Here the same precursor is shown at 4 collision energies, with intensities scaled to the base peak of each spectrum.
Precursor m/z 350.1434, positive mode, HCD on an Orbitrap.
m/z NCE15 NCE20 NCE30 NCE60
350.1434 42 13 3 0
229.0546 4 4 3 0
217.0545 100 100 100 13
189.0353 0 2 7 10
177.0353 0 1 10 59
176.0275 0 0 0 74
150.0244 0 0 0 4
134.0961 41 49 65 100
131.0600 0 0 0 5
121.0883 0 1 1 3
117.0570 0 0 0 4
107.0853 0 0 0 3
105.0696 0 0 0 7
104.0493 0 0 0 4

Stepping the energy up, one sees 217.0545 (C10H9N4S+) lose its lead to 134.0961 (C9H12N+).
ADDUCT: [M+H]+
FORMULA: C19H19N5S
SMILES: Cc1ccc(NCc2nnc(SCC#N)n2-c2ccccc2)c(C)c1
